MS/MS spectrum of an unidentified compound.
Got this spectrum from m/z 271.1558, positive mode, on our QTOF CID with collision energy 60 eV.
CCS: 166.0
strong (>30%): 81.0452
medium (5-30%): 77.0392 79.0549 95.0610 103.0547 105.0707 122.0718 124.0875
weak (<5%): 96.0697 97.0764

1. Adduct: [M+H]+
2. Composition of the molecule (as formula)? C15H18N4O
3. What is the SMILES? CC(NC(=O)N1CCn2cncc2C1)c1ccccc1
4. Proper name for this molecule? N-[(1R)-1-phenylethyl]-5H,6H,7H,8H-imidazo[1,5-a]pyrazine-7-carboxamide
